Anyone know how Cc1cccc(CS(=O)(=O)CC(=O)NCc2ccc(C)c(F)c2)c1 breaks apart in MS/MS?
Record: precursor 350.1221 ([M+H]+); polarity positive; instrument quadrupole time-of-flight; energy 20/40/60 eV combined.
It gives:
77.0386 13 [C6H5+], 79.0547 11 [C6H7+], 103.0546 16 [C8H7+]
105.0703 100 [C8H9+], 123.0610 87 [C8H8F+], 192.0936 3
197.0755 3, 227.1227 10
